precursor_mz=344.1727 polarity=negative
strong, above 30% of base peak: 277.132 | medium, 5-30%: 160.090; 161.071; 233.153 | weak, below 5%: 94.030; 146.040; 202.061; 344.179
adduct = [M-H]-
formula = C17H23N5O3
fragments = 277.132 C13H17N4O3-, 202.061 C10H8N3O2-, 161.071 C9H9N2O-, 160.090 C9H10N3-, 94.030 C5H4NO-
groups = amide; tertiary amine; morpholine; pyrazole
smiles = CN1CCOC(CNC(=O)c2conc2C2CC2)C1c1ccnn1C
instrument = Bruker timsTOF Pro 2
collision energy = stepped 20/40/60 eV
ccs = 181.1
